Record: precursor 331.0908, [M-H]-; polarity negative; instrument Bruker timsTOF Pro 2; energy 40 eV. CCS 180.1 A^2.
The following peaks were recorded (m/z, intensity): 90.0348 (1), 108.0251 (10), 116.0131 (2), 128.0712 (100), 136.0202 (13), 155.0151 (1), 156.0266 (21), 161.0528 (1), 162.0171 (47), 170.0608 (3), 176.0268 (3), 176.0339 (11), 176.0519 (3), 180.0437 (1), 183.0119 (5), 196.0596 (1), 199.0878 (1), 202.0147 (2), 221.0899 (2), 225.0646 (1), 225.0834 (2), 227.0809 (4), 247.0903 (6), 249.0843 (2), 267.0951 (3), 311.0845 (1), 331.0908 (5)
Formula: C14H15F3N2O4
Rdbe: 7
Groups: carboxylic acid, amide, pyridine, piperidine, trifluoromethyl
Smiles: O=C(O)C1CCN(C(=O)Cn2cccc(C(F)(F)F)c2=O)CC1
